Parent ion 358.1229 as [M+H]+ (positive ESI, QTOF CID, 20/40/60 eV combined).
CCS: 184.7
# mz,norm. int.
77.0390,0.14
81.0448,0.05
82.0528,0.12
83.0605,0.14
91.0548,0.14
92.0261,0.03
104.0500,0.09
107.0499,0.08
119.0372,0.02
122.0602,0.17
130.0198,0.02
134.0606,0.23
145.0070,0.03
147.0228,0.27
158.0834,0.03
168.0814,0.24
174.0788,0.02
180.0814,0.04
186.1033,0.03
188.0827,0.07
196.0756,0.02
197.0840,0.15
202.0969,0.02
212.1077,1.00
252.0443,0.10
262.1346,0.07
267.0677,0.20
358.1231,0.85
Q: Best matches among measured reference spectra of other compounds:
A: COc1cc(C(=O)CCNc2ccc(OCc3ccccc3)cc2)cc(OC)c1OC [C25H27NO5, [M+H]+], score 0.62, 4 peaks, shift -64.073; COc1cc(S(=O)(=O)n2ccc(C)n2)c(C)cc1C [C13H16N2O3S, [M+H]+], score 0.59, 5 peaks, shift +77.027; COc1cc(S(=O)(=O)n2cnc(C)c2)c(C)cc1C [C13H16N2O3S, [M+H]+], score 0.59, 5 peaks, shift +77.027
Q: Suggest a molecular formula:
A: C18H19N3O3S
Q: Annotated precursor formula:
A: C18H20N3O3S+
Q: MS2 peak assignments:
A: 212.1077 C14H14NO+, 168.0814 C12H10N+, 134.0606 C8H8NO+
Q: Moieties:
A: methoxy; aniline nitrogen; sulfonamide; benzene ring; pyrazole
Q: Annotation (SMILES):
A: COc1ccc(N(Cc2ccccc2)S(=O)(=O)c2cnn(C)c2)cc1
